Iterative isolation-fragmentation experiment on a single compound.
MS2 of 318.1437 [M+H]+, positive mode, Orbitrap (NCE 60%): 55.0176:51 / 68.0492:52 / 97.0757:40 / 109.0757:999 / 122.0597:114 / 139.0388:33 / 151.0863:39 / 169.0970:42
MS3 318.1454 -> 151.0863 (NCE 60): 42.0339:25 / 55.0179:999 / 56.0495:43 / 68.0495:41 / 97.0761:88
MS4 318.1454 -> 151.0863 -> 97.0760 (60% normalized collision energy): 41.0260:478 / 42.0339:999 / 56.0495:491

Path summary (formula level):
C16H20N3O4+ -(C8H9NO3)-> C8H11N2O+ -(C3H2O)-> C5H9N2+
1. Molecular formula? C16H19N3O4
2. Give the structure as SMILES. Cc1nn(C)cc1CCC(=O)N1CCc2occc2C1C(=O)O
